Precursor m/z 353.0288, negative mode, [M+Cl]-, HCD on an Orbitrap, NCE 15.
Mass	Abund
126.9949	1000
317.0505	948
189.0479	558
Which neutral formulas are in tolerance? C16H15ClN2OS (+0.1 ppm), C14H8F6N2 (+0.7 ppm), C14H17ClFO3P (+1.9 ppm), C9H6F4N8O (-2.1 ppm), C8H19ClN4O3S2 (+2.2 ppm); 35 CHNOPSFCl formulas within 5 ppm. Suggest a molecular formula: C16H15ClN2OS. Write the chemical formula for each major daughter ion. 317.0505 C16H14ClN2OS-; 126.9949 C6H4ClO-. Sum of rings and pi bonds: 10. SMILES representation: Clc1ccc(OCCSCc2nc3ccccc3[nH]2)cc1.
